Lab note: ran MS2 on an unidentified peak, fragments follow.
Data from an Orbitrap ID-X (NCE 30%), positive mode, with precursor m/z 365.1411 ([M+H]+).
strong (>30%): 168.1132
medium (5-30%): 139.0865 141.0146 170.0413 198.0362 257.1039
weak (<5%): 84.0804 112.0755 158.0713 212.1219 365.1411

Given [M+H]+, one obtains M = 365.1411 - 1.0073 = 364.1338 Da.
formula_candidates=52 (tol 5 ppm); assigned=C17H18F2N4O3; error=-2.4 ppm; rdbe=10
The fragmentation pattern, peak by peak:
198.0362 C9H6F2NO2+, loss of C8H13N3O
170.0413 C8H6F2NO+, loss of C9H13N3O2
168.1132 C8H14N3O+, loss of C9H5F2NO2
141.0146 C7H3F2O+, loss of C10H16N4O2
139.0865 C7H11N2O+, loss of C10H8F2N2O2
112.0755 C6H10NO+, loss of C11H9F2N3O2
The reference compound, C1(c2nc(C)no2)CCCN(C(=O)CNC(=O)c2ccc(F)c(F)c2)C1, has the formula C17H18F2N4O3.
